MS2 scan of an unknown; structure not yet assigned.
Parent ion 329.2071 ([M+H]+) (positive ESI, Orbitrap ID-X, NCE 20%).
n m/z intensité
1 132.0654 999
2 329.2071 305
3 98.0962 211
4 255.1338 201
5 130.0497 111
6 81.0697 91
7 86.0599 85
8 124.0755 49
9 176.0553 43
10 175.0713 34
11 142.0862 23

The [M+H]+ assignment implies a neutral mass of 329.2071 - 1.0073 = 328.1998 Da.
Got 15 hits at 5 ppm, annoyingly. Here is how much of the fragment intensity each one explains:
C16H28N2O5 0.0 ppm, 100%
C14H30F2N2O2S +0.7 ppm, 37%
C9H28N8O3S -2.1 ppm, 70%
C10H29N6O4P +3.1 ppm, 81%
C9H25FN8O4 +4.7 ppm, 81%
Going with C16H28N2O5 here - most fragments fit it, 0.0 ppm off, RDBE 4.
Given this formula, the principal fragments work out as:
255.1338 C12H19N2O4+, loss of C4H10O
132.0654 C5H10NO3+, loss of C11H19NO2
130.0497 C5H8NO3+, loss of C11H21NO2
98.0962 C6H12N+, loss of C10H17NO5
81.0697 C6H9+, loss of C10H20N2O5
Observed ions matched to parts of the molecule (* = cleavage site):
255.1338 *C1CC(NC(=O)N2CCOC(C(=O)O)C2)C1(C)C
132.0654 *N1CCOC(C(=O)O)C1
130.0497 *N1CCOC(C(=O)O)C1
98.0962 *NC1CC(*)C1(C)C
Taken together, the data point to CCCCOC1CC(NC(=O)N2CCOC(C(=O)O)C2)C1(C)C (C16H28N2O5).
